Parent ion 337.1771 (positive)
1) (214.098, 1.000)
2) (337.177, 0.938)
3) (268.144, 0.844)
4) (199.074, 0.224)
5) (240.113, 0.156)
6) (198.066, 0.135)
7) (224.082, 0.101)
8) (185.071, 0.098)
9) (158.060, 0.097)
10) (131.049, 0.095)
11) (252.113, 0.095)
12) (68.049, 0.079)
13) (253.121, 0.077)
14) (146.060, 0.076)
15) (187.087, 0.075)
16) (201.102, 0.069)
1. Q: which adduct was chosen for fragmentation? [M+H]+
2. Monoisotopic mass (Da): 336.1699
3. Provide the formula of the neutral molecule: C18H20N6O
4. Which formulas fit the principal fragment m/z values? 268.144 C16H18N3O+; 240.113 C14H14N3O+; 214.098 C12H12N3O+
5. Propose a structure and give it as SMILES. COc1ccccc1-c1ccc(N2CCC(n3ccnn3)CC2)nn1
6. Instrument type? Orbitrap ID-X
7. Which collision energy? NCE 20/30/60 merged
